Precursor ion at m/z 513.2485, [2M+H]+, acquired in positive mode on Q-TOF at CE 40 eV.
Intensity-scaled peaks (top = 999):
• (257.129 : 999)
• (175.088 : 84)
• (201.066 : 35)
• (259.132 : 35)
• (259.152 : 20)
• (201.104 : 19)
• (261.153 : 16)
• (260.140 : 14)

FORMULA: C15H16N2O2
PRECURSOR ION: C30H33N4O4+
FRAGMENTS: 257.129 C15H17N2O2+, 201.066 C11H9N2O2+, 175.088 C10H11N2O+
SMILES: CC1CC1C(=O)Nc1cccc2c(=O)n(C)ccc12
